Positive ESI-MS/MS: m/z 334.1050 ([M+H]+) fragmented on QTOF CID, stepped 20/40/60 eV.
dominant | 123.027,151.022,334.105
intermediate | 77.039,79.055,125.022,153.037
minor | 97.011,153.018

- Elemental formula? C16H19N3OS2
- Structure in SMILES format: c1csc(C(=O)N2CCN(c3nc(C)cs3)CC2)c1C1CC1
